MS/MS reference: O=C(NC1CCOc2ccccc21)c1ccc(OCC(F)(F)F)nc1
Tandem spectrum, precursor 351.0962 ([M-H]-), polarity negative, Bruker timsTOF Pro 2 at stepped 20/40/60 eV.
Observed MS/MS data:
strong [above 30% of base peak]: [240.0542 [C13H8N2O3-] 323.0658 [C15H10F3N2O3-] 351.0967 [C17H14F3N2O3-]]
medium [5-30%]: [68.9957 [CF3-] 76.0195 [C5H2N-] 93.0221 [C5H3NO-] 93.0349 [C6H5O-] 99.0060 [C2H2F3O-] 118.0299 [C7H4NO-] 176.0328 [C7H5F3NO-] 211.0518 [C12H7N2O2-] 219.0386 [C8H6F3N2O2-] 239.0466 [C13H7N2O3-]]
weak [below 5%]: [121.0165 [C6H3NO2-]]
CCS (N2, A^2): 183.8
